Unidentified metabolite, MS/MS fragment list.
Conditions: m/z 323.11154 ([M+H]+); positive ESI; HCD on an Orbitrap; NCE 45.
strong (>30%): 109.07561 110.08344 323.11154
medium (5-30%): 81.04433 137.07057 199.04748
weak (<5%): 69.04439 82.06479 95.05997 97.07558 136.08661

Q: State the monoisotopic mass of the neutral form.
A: 322.1041
Q: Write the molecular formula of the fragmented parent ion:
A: C15H14F3N4O+
Q: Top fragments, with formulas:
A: 199.04748 C9H6F3N2+, 110.08344 C6H10N2+, 109.07561 C6H9N2+, 81.04433 C4H5N2+
Q: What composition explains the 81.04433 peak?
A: C4H5N2+
Q: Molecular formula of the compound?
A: C15H13F3N4O
Q: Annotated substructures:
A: benzene ring; imidazole; trifluoromethyl
Q: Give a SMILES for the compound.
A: CCc1nccn1Cc1nc(-c2cccc(C(F)(F)F)c2)no1
Q: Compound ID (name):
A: 5-[(2-ethyl-1H-imidazol-1-yl)methyl]-3-[3-(trifluoromethyl)phenyl]-1,2,4-oxadiazole
